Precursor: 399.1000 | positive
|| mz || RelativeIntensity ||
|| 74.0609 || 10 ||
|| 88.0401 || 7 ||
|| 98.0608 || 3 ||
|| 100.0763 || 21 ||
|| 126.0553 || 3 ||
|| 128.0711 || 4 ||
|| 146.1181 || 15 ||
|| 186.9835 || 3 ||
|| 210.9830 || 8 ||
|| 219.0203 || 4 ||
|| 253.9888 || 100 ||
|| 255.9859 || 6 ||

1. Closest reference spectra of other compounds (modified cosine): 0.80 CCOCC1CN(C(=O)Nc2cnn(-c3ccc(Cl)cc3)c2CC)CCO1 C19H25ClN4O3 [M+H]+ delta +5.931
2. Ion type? [M+H]+
3. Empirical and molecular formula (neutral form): C17H20Cl2N4O3
4. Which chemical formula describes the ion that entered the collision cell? C17H21Cl2N4O3+
5. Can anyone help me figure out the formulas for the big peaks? 253.9888 C10H6Cl2N3O+; 210.9830 C9H5Cl2N2+; 146.1181 C7H16NO2+; 128.0711 C6H10NO2+; 100.0763 C5H10NO+; 88.0401 C3H6NO2+; 74.0609 C3H8NO+
6. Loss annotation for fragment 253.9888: C7H15NO2
7. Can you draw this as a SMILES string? CCOCC1CN(C(=O)Nc2ccn(-c3ccc(Cl)cc3Cl)n2)CCO1
8. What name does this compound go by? N-[1-(2,4-dichlorophenyl)-1H-pyrazol-3-yl]-2-(ethoxymethyl)morpholine-4-carboxamide
9. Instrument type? Bruker timsTOF Pro 2
10. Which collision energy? 40 eV
